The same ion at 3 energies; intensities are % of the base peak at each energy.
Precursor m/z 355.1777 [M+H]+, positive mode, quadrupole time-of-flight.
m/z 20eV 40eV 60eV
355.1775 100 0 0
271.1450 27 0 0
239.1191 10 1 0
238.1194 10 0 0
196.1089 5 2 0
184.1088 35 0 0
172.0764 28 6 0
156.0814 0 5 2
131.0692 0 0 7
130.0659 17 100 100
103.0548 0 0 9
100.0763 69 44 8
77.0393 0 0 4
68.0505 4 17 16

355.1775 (C19H23N4O3+) is most intense at low collision energy but is overtaken by 130.0659 (C9H8N+) at high collision energy.
Fragments	271.1450 C16H19N2O2+, 239.1191 C15H15N2O+, 184.1088 C8H14N3O2+, 172.0764 C11H10NO+, 130.0659 C9H8N+, 100.0763 C5H10NO+, 68.0505 C4H6N+
Formula	C19H22N4O3
Smiles	COC1CC(c2nnc(C)o2)N(C(=O)CCn2ccc3ccccc32)C1
